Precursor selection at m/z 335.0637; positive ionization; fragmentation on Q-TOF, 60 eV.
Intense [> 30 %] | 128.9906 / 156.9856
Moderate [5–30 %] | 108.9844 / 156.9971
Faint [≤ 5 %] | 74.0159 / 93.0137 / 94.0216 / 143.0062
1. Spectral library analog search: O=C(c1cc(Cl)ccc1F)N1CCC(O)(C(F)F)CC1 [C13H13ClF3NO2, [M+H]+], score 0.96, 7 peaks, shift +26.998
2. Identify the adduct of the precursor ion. [M+H]+
3. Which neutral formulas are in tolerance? C11H21ClFO4PS (-1.9 ppm), C13H16ClFN2O3S (+3.0 ppm), C13H10N4O7 (+4.4 ppm), C9H14F4N4OS2 (+5.7 ppm), C14H11FN4O3S (+8.5 ppm); 111 CHNOPSFCl formulas within 10 ppm
4. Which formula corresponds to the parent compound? C13H16ClFN2O3S
5. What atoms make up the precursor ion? C13H17ClFN2O3S+
6. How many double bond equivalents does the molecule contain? 6
7. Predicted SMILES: CC1CN(C(=O)c2cccc(Cl)c2F)CCN1S(C)(=O)=O
8. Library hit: (2S)-4-(3-chloro-2-fluorobenzoyl)-1-methanesulfonyl-2-methylpiperazine
